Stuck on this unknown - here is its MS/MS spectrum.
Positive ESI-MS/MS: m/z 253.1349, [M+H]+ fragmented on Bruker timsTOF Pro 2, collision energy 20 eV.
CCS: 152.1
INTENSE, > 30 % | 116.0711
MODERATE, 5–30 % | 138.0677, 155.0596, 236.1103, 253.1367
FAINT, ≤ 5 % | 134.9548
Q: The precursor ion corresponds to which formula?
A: C13H18FN2O2+
Q: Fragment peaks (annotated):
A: 236.1103 C13H15FNO2+; 116.0711 C5H10NO2+
Q: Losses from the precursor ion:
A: H3N (ammonia) to 236.1103
Q: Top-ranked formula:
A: C13H17FN2O2
Q: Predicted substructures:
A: amide, methoxy, secondary amine, benzene ring, piperazine, aryl fluoride
Q: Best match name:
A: 1-[2-(3-fluorophenyl)piperazin-1-yl]-2-methoxyethan-1-one
Q: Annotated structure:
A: COCC(=O)N1CCNCC1c1cccc(F)c1
